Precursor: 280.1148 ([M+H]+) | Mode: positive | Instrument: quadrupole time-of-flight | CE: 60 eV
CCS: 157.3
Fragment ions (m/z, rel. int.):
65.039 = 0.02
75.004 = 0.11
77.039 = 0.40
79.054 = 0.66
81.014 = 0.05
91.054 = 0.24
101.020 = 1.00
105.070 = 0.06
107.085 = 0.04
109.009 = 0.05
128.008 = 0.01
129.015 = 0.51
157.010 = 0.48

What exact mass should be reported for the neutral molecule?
279.1071
Which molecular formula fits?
C15H15F2NO2
Compound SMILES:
O=C(NC1C2C3CCC(C3)C12)c1c(F)ccc(O)c1F
Compound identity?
2,6-difluoro-3-hydroxy-N-{tricyclo[3.2.1.0,2,4]octan-3-yl}benzamide
